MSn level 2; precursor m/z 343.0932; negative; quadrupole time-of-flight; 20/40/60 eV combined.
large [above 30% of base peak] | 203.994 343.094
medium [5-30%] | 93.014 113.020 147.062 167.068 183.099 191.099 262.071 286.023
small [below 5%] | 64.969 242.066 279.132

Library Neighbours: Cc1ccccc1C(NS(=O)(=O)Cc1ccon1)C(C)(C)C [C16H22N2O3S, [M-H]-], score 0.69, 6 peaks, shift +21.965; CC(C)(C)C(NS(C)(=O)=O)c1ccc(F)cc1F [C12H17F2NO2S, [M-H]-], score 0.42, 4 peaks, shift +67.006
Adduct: [M-H]-
Formula: C15H18F2N2O3S
Precursor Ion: C15H17F2N2O3S-
Fragments: 286.023 C11H8F2N2O3S-; 203.994 C7H4F2NO2S-; 183.099 C11H13F2-; 113.020 C6H3F2-; 93.014 C6H2F-
Smiles: CC(C)(C)C(NS(=O)(=O)Cc1ccon1)c1ccc(F)cc1F
